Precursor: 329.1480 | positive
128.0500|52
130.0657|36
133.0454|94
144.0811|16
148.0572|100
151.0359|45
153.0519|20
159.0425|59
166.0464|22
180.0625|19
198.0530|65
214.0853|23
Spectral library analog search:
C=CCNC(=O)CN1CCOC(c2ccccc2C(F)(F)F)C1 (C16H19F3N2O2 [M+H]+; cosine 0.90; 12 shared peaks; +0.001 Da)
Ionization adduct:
[M+H]+
Monoisotopic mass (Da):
328.1399
Neutral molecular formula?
C16H19F3N2O2
Which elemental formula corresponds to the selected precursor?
C16H20F3N2O2+
Write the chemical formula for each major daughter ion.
214.0853 C13H12NO2+, 198.0530 C10H7F3N+, 180.0625 C10H8F2N+, 166.0464 C9H6F2N+, 159.0425 C8H6F3+, 151.0359 C9H5F2+, 144.0811 C10H10N+, 130.0657 C9H8N+
Resolved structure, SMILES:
O=C(CN1CCOC(c2ccccc2C(F)(F)F)C1)NC1CC1
Instrument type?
Bruker timsTOF Pro 2
Collision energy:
60 eV
CCS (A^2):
174.2
